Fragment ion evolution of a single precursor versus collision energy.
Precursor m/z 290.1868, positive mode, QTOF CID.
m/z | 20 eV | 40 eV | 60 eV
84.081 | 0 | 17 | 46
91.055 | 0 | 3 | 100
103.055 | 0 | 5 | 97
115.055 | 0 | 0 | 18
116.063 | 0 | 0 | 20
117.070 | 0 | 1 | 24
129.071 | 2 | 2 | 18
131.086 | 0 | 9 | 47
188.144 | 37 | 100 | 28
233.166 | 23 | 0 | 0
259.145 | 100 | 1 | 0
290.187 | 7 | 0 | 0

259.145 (C15H19N2O2+) rules the low-energy spectrum, and 91.055 (C7H7+) rules the high-energy one.
Q: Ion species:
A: [M+H]+
Q: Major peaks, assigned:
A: 259.145 C15H19N2O2+; 233.166 C14H21N2O+; 188.144 C13H18N+; 131.086 C10H11+; 129.071 C10H9+; 117.070 C9H9+; 116.063 C9H8+; 115.055 C9H7+
Q: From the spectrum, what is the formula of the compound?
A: C16H23N3O2
Q: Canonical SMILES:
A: CNC(=O)NC(=O)C(C)N1CCC(c2ccccc2)CC1
